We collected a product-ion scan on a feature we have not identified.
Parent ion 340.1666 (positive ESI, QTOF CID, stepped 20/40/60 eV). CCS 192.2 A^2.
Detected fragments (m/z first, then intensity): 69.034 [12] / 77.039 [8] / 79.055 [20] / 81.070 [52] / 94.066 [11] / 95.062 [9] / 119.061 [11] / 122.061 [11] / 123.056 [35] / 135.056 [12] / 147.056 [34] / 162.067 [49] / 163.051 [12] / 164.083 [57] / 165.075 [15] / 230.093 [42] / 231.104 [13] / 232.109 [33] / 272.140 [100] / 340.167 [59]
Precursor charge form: [M+H]+
Neutral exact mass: 339.1583
Precursor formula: C19H22N3O3+
Base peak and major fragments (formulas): 272.140 C15H18N3O2+; 230.093 C12H12N3O2+; 164.083 C8H10N3O+; 162.067 C8H8N3O+; 81.070 C6H9+
Write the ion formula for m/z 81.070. C6H9+
Precursor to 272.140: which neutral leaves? C4H4O
From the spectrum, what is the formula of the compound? C19H21N3O3
What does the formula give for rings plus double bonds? 11
Substructure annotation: amide; benzene ring
Identify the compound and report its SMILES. c1cc(NC(=O)C2CC=CCC2)ccc1OCc1noc(C2CC2)n1
